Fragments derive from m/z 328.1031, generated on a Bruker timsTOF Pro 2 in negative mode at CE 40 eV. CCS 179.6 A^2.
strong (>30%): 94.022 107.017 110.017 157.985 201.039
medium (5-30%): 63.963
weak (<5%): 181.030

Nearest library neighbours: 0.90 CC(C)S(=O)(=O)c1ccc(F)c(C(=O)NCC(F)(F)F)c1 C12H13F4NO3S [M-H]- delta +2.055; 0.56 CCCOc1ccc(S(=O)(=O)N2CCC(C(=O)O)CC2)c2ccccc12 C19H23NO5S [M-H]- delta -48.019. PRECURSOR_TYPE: [M-H]-. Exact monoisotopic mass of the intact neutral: 329.1097. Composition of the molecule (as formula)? C15H20FNO4S. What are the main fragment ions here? 201.039 C9H10FO2S-; 157.985 C6H3FO2S-; 107.017 C3H7O2S-; 94.022 C6H3F-; 63.963 O2S-. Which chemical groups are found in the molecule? amide, sulfone, benzene ring, aryl fluoride. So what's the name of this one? 2-fluoro-N-(oxan-3-yl)-5-(propane-2-sulfonyl)benzamide. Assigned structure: CC(C)S(=O)(=O)c1ccc(F)c(C(=O)NC2CCCOC2)c1.
